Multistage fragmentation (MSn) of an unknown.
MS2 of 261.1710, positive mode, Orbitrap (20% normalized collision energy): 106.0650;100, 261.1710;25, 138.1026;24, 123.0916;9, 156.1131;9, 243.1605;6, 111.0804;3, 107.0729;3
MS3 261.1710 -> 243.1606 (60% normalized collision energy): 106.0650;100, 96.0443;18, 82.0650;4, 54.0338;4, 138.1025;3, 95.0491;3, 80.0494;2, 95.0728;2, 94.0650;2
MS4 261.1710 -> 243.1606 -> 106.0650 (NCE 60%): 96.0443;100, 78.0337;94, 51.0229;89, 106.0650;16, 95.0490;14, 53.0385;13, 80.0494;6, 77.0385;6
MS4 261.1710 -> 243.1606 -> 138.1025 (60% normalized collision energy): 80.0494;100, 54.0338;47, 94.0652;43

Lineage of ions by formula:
C14H21N4O+ -(H2O)-> C14H19N4+ -(C7H11N3)-> C7H8N+
C14H21N4O+ -(H2O)-> C14H19N4+ -(C7H7N)-> C7H12N3+
Ionized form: [M+H]+
Formula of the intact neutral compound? C14H20N4O
Output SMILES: n1(C(C)c2ccccn2)cc(CC(O)C(C)C)nn1
Identify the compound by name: 3-methyl-1-{1-[(1S)-1-(pyridin-2-yl)ethyl]-1H-1,2,3-triazol-4-yl}butan-2-ol
